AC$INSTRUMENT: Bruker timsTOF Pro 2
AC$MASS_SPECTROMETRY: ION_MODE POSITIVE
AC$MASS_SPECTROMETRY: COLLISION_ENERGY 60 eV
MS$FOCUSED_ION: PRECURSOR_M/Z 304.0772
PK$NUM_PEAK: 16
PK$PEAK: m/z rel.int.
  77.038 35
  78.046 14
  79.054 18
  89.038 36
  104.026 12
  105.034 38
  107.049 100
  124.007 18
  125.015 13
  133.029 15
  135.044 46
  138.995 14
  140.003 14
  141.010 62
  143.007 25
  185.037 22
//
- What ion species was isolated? [M+H]+
- Formula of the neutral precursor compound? C13H18ClNO3S
- What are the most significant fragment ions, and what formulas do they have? 141.010 C7H6ClO+, 135.044 C8H7O2+, 107.049 C7H7O+
- Indicative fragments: 125.015 = chlorobenzyl, 107.049 = hydroxybenzyl, 77.038 = phenyl
- Propose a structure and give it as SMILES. COc1ccc(CN2CCS(=O)CC2)c(Cl)c1OC
